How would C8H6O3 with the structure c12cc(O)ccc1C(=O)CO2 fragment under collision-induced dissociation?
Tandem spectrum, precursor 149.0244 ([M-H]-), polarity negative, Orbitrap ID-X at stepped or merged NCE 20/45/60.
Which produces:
{41.003 [16] 67.018 [3] 93.034 [8] 121.029 [42] 149.024 [100]}
